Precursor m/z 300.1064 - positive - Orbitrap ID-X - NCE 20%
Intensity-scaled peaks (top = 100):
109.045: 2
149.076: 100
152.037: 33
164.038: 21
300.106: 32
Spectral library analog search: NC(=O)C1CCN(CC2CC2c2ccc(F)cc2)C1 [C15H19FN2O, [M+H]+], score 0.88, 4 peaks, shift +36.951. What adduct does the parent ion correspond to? [M+H]+. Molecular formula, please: C14H18FNO3S. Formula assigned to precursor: C14H19FNO3S+. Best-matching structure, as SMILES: CCS(=O)(=O)CC(=O)N1CCCC1c1cccc(F)c1.
